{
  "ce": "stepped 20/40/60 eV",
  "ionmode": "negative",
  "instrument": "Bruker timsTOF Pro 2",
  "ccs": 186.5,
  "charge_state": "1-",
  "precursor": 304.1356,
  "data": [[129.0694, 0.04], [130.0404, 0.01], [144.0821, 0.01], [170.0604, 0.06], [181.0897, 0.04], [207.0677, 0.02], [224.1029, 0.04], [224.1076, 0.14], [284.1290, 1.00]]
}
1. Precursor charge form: [M-H]-
2. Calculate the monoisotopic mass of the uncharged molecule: 305.1427
3. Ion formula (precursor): C17H19FNO3-
4. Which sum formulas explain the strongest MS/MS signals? 284.1290 C17H18NO3-; 224.1076 C15H14NO-; 181.0897 C13H11N-; 170.0604 C11H8NO-; 129.0694 C10H9-
5. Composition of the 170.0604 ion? C11H8NO-
6. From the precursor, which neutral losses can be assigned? FH (hydrogen fluoride) to 284.1290
7. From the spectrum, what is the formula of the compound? C17H20FNO3
8. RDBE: 8
9. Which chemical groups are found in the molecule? amide, benzene ring, furan
10. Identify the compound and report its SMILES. CCc1ccc2occ(C(=O)NC3(CF)CCOCC3)c2c1
